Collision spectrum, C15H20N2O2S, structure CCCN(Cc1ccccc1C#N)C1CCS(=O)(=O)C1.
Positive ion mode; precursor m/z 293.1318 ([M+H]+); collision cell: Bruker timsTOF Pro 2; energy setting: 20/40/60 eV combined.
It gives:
89.0397|21, 90.0389|2, 116.0505|100, 133.0766|6, 175.1240|25, 176.0744|4, 213.1393|7, 251.0862|5, 293.1331|51
